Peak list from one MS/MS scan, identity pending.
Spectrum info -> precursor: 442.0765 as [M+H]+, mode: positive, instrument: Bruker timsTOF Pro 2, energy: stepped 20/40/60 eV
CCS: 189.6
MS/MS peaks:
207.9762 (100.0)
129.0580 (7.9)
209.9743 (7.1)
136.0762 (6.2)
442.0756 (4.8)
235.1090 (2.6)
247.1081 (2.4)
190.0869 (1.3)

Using [M+H]+, the arithmetic 442.0765 - 1.0073 gives 441.0692 Da for M.
Allowing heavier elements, C21H20BrN3O3 fits at +1.0 ppm (RDBE 13).
Fragment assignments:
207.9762 C9H7BrN+, loss of C12H14N2O3
136.0762 C8H10NO+, loss of C13H11BrN2O2
129.0580 C9H7N+, loss of C12H14BrN2O3
Assigned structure COc1ccc(N2CC(C(=O)NCc3cc4cc(Br)ccc4[nH]3)CC2=O)cc1; molecular formula C21H20BrN3O3.
